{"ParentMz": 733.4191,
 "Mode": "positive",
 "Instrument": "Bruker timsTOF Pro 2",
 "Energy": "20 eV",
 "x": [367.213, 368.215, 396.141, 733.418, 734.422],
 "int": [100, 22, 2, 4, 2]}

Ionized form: [2M+H]+. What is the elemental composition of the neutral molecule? C21H26N4O2. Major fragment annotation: 367.213 C21H27N4O2+.
